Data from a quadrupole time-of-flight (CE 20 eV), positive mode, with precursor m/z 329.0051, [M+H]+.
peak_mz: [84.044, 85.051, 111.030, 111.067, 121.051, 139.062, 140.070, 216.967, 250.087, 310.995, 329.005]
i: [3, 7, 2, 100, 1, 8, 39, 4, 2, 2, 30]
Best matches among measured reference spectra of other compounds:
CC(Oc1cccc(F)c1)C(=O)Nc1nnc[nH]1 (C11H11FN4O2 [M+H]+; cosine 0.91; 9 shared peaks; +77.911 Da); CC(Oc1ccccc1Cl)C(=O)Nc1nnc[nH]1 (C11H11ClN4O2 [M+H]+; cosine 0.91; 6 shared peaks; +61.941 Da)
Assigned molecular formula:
C11H10BrFN4O2
Precursor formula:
C11H11BrFN4O2+
What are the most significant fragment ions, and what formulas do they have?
216.967 C8H7BrFO+; 139.062 C5H7N4O+; 85.051 C2H5N4+
Anyone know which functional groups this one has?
amide; benzene ring; aryl fluoride; aryl bromide
Deduced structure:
c1c(F)ccc(OC(C)C(=O)Nc2nnc[nH]2)c1Br
Can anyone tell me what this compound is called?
2-(2-bromo-4-fluorophenoxy)-N-(4H-1,2,4-triazol-3-yl)propanamide
